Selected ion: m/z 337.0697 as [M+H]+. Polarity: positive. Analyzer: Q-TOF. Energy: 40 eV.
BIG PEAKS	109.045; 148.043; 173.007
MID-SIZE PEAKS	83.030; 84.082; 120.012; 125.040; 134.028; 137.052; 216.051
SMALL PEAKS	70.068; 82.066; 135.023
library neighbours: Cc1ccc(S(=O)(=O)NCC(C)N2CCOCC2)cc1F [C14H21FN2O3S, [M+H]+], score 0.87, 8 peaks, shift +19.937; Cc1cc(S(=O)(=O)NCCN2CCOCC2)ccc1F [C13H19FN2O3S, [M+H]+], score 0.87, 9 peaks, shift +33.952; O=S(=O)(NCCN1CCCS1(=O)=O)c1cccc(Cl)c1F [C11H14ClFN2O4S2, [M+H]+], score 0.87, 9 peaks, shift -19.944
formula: C12H17FN2O4S2
smiles: Cc1cccc(F)c1S(=O)(=O)NCCN1CCCS1(=O)=O
